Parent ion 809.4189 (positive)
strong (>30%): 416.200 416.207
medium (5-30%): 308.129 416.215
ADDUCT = [2M+Na]+
FORMULA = C22H27N5O2
INSTRUMENT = Bruker timsTOF Pro 2
COLLISION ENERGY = 60 eV
CCS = 284.5
